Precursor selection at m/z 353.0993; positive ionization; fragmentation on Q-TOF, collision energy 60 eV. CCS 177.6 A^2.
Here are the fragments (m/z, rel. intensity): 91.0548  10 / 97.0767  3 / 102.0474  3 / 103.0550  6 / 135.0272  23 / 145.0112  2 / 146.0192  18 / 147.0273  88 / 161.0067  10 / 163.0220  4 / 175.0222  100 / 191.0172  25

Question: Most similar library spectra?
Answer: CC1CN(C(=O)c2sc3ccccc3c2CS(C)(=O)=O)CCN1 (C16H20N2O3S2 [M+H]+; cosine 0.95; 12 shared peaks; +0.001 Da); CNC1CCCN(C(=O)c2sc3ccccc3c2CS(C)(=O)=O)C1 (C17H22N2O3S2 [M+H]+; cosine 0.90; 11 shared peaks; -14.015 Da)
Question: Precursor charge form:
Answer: [M+H]+
Question: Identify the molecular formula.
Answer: C16H20N2O3S2
Question: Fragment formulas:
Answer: 175.0222 C10H7OS+; 147.0273 C9H7S+; 135.0272 C8H7S+
Question: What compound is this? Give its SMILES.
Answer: CC1CNCCN1C(=O)c1sc2ccccc2c1CS(C)(=O)=O
